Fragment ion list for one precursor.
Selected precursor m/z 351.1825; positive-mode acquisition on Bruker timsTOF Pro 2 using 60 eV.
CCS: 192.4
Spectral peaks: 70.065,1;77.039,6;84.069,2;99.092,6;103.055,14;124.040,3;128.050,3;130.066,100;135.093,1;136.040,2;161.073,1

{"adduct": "[M+H]+", "formula": "C20H22N4O2", "smiles": "O=C(O)c1cccnc1CN1CCN(Cc2cc3ccccc3[nH]2)CC1"}
